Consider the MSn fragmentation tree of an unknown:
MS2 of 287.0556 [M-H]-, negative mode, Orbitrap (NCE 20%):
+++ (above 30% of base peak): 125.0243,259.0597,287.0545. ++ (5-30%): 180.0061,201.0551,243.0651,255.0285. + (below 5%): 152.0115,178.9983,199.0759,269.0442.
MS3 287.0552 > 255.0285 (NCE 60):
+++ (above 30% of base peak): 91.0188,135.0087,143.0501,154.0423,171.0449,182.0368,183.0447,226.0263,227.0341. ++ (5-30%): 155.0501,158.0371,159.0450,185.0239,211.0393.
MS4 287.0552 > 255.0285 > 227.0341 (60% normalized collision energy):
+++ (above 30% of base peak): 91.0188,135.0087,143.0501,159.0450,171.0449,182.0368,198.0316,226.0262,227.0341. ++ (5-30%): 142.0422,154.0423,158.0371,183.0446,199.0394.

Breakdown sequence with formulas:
C15H11O6- -(CH4O)-> C14H7O5- -(CO)-> C13H7O4-
What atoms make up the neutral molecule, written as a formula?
C15H12O6
Give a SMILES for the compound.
c1cc(CC2(O)Oc3cc(O)cc(O)c3C2=O)ccc1O
Record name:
Maesopsin
